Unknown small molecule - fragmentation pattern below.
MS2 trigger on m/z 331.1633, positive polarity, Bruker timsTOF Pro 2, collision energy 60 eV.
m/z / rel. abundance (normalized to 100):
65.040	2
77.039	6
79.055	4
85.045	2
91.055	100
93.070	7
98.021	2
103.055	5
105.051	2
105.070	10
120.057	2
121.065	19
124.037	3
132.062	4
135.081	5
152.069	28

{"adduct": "[M+H]+", "neutral_mass": "330.1555", "precursor_ion": "C16H22F3N2O2+", "fragments": "152.069 C6H9F3N+, 135.081 C9H11O+, 132.062 C6H8F2N+, 124.037 C4H5F3N+, 121.065 C8H9O+, 105.070 C8H9+, 93.070 C7H9+, 91.055 C7H7+", "diagnostic_ions": "91.055 = benzyl/tropylium", "formula": "C16H21F3N2O2", "rdbe": "6", "groups": "amide; methoxy; primary amine; benzene ring; piperidine; trifluoromethyl", "name": "1-[5-amino-2-(trifluoromethyl)piperidin-1-yl]-3-(2-methoxyphenyl)propan-1-one", "smiles": "COc1ccccc1CCC(=O)N1CC(N)CCC1C(F)(F)F"}
